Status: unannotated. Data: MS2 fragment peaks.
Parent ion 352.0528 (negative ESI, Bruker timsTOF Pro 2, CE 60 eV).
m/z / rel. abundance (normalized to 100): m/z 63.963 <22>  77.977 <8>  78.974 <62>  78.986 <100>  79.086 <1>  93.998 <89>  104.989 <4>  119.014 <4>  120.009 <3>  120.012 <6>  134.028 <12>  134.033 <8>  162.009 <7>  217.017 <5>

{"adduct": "[M-H]-", "precursor_ion": "C15H15ClN3O3S-", "fragments": "93.998 CH4NO2S-, 78.986 CH3O2S-, 78.974 HNO2S-", "formula": "C15H16ClN3O3S", "rdbe": "9", "name": "N-[1-(5-chloroquinoline-8-carbonyl)pyrrolidin-3-yl]methanesulfonamide", "smiles": "CS(=O)(=O)NC1CCN(C(=O)c2ccc(Cl)c3cccnc23)C1"}
